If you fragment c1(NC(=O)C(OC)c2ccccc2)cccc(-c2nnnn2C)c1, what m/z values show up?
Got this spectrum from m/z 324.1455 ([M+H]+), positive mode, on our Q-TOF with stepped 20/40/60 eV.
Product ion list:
Peak m/z:
180.081 205.077 221.107 234.079 235.087 249.103 292.120
norm. int.:
0.20 0.63 0.28 0.38 0.57 1.00 0.24
label:
[C13H10N+] - - - - - [C16H14N5O+]
CCS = 183.6
